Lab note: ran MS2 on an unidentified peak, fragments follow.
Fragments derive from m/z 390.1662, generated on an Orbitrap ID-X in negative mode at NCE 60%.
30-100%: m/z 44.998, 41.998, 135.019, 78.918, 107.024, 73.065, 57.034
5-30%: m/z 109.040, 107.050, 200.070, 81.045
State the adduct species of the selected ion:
[M+HCOO]-
Suggest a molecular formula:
C18H23N3O4
Proposed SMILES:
CC(C)(C)OC(=O)NC1(C#N)CCN(C(=O)OCc2ccccc2)C1
